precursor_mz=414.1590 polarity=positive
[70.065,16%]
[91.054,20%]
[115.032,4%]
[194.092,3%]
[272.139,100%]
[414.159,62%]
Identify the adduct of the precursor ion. [M+H]+
What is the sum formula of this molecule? C20H23N5O3S
Fragmentation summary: 272.139 C15H18N3O2+, 194.092 C9H12N3O2+, 115.032 C4H7N2S+, 91.054 C7H7+, 70.065 C4H8N+
Which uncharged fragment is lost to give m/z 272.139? C5H6N2OS
Annotation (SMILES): Cc1csc(NC(=O)CN2CCC3(CC2)NC(=O)N(Cc2ccccc2)C3=O)n1
Which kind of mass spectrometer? Orbitrap ID-X
CE: NCE 20/30/60 merged
